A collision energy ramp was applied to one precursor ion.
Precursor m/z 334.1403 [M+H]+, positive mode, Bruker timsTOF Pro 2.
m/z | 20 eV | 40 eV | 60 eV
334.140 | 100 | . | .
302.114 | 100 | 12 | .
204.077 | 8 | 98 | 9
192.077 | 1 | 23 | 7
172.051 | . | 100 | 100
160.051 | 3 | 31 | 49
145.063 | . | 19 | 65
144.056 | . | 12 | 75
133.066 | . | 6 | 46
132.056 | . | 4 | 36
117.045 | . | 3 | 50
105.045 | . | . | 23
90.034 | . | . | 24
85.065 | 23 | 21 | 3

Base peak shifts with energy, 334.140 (C16H20N3O5+) first, then 172.051 (C9H6N3O+) at the top of the ramp.
1. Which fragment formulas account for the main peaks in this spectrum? 302.114 C15H16N3O4+, 204.077 C10H10N3O2+, 192.077 C9H10N3O2+, 172.051 C9H6N3O+, 160.051 C8H6N3O+, 144.056 C8H6N3+, 132.056 C7H6N3+, 117.045 C7H5N2+
2. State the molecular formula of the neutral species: C16H19N3O5
3. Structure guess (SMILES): COC(=O)c1cnn2ccc(NC(=O)COCC3CCCO3)cc12
